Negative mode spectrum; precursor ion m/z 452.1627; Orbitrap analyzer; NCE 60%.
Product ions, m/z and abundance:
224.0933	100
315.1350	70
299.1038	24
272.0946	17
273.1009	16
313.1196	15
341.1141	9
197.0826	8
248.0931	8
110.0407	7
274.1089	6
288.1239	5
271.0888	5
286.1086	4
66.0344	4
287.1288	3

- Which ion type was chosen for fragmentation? [M-H]-
- what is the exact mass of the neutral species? 453.1713
- Formula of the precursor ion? C25H19FN7O-
- Determine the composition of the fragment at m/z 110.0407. C6H5FN-
- Loss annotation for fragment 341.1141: C6H6FN
- Suggest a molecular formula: C25H20FN7O
- Rings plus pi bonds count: 19
- functional_groups: aniline nitrogen, urea, benzene ring, pyrazole, pyrimidine, aryl fluoride
- Elucidated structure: Cn1cc(-c2ccc3c(Nc4cccc(NC(=O)Nc5cccc(F)c5)c4)ncnc3c2)cn1
- Identify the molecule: SP-96
